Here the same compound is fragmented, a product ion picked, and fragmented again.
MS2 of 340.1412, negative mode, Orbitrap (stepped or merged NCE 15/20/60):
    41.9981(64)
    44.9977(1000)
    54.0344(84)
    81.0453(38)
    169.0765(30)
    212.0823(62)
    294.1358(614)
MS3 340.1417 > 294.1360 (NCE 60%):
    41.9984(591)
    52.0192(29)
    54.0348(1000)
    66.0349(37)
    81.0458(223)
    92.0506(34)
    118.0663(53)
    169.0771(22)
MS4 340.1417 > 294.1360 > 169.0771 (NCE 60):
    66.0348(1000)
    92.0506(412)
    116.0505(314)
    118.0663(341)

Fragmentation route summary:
C17H18N5O3- -(CH2O2)-> C16H16N5O- -(C5H7N3O)-> C11H9N2-
1. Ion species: [M+HCOO]-
2. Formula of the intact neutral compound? C16H17N5O
3. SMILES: Cn1nccc1C(=O)NCCc1cnn(-c2ccccc2)c1
